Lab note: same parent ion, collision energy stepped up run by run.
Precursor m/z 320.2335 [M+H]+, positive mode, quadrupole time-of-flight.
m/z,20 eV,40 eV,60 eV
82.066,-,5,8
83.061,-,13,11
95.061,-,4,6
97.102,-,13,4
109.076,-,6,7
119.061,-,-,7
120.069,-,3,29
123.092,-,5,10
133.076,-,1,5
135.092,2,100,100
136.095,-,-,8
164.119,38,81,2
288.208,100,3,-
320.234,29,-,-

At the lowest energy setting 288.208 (C17H26N3O+) is the base peak; at the highest, 135.092 (C8H11N2+) is.
Fragments	288.208 C17H26N3O+; 164.119 C9H14N3+; 135.092 C8H11N2+; 120.069 C7H8N2+; 97.102 C7H13+; 83.061 C4H7N2+
Formula	C18H29N3O2
Smiles	COC1(c2nccn2C)CCN(C(=O)CC2CCCCC2)CC1
Name	2-cyclohexyl-1-[4-methoxy-4-(1-methyl-1H-imidazol-2-yl)piperidin-1-yl]ethan-1-one
